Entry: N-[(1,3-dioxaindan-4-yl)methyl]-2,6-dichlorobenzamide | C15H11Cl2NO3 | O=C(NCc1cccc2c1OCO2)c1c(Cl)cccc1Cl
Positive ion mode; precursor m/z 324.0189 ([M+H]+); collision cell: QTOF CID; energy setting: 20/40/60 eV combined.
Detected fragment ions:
Tall: m/z 135.045 [C8H7O2+], 172.956 [C7H3Cl2O+]
Medium: m/z 77.039 [C6H5+], 79.055 [C6H7+], 105.034 [C7H5O+], 144.961 [C6H3Cl2+]
Short: m/z 201.983 [C8H6Cl2NO+], 324.019 [C15H12Cl2NO3+]
Collision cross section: 165.4
